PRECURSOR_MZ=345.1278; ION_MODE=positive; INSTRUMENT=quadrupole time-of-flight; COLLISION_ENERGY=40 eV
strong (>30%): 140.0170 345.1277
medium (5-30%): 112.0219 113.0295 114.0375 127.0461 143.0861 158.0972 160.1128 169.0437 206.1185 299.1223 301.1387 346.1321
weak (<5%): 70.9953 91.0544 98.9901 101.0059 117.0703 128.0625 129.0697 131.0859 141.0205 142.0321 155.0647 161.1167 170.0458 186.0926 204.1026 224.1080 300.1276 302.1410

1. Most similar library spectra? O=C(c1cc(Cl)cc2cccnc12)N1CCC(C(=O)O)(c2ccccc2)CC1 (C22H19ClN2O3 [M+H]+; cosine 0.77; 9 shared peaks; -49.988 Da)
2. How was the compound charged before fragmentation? [M+H]+
3. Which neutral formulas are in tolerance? C14H19F2N4O2P (-2.5 ppm), C18H20N2O3S (+3.1 ppm), C18H20F4S (-4.8 ppm), C13H21ClN6OS (+5.6 ppm), C15H21F5OS (-8.1 ppm); 79 CHNOPSFCl formulas within 10 ppm
4. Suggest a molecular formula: C18H20N2O3S
5. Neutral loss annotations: CO2 (carbon dioxide) to 301.1387, CH2O2 (formic acid (or H2O + CO)) to 299.1223
6. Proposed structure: Cc1nc(C)c(C(=O)N2CCC(C(=O)O)(c3ccccc3)CC2)s1
7. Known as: 1-(2,4-dimethyl-1,3-thiazole-5-carbonyl)-4-phenylpiperidine-4-carboxylic acid
